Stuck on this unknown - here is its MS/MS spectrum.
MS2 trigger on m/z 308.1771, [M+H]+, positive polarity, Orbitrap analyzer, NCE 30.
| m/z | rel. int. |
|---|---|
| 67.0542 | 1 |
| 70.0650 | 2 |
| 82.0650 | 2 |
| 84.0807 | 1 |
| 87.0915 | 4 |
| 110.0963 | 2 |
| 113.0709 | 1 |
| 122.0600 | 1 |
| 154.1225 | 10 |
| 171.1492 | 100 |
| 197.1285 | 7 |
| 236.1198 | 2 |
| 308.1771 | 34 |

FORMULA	C16H22FN3O2
SMILES	O=C(Nc1ccccc1F)NC1CCN(C2CCOCC2)C1
